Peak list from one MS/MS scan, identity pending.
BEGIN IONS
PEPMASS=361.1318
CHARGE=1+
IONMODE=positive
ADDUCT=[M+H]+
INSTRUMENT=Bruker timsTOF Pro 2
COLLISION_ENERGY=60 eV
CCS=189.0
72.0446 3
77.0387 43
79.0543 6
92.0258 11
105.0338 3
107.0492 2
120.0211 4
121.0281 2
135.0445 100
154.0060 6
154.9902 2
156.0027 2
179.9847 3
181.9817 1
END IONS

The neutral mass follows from [M+H]+ as 361.1318 - 1.0073 = 360.1245 Da.
formula_candidates=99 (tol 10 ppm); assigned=C19H21ClN2O3; error=+1.3 ppm; rdbe=10
How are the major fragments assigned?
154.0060 C7H5ClNO+, loss of C12H17NO2
135.0445 C8H7O2+, loss of C11H15ClN2O; methylenedioxybenzyl or methoxybenzoyl
105.0338 C7H5O+, loss of C12H17ClN2O2; benzoyl
79.0543 C6H7+, loss of C13H15ClN2O3
77.0387 C6H5+, loss of C13H17ClN2O3; phenyl
ID: CCN(CC)C(=O)c1ccc(NC(=O)c2ccccc2OC)cc1Cl  FORMULA: C19H21ClN2O3
